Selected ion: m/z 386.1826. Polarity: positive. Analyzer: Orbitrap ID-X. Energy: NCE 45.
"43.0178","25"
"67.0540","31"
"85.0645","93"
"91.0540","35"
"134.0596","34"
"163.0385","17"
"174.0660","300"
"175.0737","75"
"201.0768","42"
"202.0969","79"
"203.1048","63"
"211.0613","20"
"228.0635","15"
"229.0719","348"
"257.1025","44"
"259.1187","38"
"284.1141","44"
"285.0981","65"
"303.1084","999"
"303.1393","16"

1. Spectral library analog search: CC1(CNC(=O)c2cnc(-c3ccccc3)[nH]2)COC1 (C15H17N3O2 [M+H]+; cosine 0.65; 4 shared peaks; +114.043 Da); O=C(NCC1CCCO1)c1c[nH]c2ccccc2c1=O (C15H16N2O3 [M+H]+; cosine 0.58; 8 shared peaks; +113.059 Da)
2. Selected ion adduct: [M+H]+
3. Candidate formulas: C19H23N5O4 (+0.8 ppm), C16H32FNO4S2 (-0.9 ppm), C15H28FNO9 (+1.3 ppm), C14H26F3N5O2S (-1.6 ppm); 37 CHNOPSFCl formulas within 5 ppm
4. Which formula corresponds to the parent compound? C19H23N5O4
5. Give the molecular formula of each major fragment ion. 285.0981 C14H13N4O3+; 229.0719 C11H9N4O2+; 85.0645 C5H9O+
6. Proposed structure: CCOc1ccc(N2CCn3c2nnc(C(=O)NCC2CCCO2)c3=O)cc1
